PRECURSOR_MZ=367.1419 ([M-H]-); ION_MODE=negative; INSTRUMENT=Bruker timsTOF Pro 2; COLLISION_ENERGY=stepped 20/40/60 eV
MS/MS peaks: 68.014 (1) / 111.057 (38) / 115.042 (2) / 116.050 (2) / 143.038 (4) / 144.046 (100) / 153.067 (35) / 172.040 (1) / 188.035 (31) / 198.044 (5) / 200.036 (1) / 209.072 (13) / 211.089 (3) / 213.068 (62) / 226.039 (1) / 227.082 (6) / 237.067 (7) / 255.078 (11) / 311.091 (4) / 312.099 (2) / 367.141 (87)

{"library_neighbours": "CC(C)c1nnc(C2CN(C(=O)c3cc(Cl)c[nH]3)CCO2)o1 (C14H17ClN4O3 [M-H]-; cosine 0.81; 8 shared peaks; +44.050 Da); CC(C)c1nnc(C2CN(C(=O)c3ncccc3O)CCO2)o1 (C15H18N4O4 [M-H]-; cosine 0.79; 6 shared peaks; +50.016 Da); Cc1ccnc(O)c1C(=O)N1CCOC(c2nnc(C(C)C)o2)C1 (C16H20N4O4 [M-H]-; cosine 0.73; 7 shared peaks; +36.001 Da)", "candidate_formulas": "C19H20N4O4 (+2.0 ppm), C19H28O3S2 (+3.2 ppm), C15H26ClFN2O5 (-6.1 ppm); 84 CHNOPSFCl formulas within 10 ppm", "formula": "C19H20N4O4", "precursor_ion": "C19H19N4O4-", "smiles": "CC(C)c1nnc(C2CN(C(=O)c3cc4ccccc4c(=O)[nH]3)CCO2)o1", "name": "3-{2-[5-(propan-2-yl)-1,3,4-oxadiazol-2-yl]morpholine-4-carbonyl}-1,2-dihydroisoquinolin-1-one"}
